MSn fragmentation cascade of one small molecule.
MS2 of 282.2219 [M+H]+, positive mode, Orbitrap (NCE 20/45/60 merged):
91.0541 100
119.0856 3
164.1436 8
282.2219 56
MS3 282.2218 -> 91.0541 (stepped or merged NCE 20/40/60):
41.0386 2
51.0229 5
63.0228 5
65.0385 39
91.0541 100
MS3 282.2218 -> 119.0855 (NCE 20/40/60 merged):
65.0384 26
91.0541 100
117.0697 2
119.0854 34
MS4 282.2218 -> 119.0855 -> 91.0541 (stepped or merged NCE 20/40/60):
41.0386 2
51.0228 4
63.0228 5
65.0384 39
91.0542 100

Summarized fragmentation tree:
C20H28N+ -(C13H21N)-> C7H7+
C20H28N+ -(C11H17N)-> C9H11+ -(C2H4)-> C7H7+
Q: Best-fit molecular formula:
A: C20H27N
Q: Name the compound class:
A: Benzene and substituted derivatives / Phenylpropylamines
Q: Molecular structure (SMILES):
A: CCN(CCCc1ccccc1)CCCc1ccccc1
Q: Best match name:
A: Alverine
